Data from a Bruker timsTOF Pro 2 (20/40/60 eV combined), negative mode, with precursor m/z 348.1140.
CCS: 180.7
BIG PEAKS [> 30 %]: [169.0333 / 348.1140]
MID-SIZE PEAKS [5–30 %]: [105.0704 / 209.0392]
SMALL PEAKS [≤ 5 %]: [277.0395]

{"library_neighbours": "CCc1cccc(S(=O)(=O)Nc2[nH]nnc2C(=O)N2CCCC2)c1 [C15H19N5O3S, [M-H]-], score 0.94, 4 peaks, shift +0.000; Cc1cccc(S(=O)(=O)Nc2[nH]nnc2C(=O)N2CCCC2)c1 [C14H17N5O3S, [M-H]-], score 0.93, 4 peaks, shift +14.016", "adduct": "[M-H]-", "candidate_formulas": "C15H19N5O3S (+1.2 ppm), C20H16FN3O2 (-3.9 ppm), C15H19F4N3S (-6.6 ppm); 78 CHNOPSFCl formulas within 10 ppm", "formula": "C15H19N5O3S", "fragments": "277.0395 C11H9N4O3S-; 169.0333 C8H9O2S-; 105.0704 C8H9-", "name": "2,4-dimethyl-N-[4-(pyrrolidine-1-carbonyl)-1H-1,2,3-triazol-5-yl]benzene-1-sulfonamide", "smiles": "Cc1ccc(S(=O)(=O)Nc2[nH]nnc2C(=O)N2CCCC2)c(C)c1"}
